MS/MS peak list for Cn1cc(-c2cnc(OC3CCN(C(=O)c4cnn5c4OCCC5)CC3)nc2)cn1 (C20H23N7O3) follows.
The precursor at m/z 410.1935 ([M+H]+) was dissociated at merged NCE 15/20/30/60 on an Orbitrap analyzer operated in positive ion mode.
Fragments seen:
```text
123.0186;291 = C5H3N2O2+
151.0501;999 = C7H7N2O2+
234.1238;394 = C12H16N3O2+
410.1935;67 = C20H24N7O3+
```
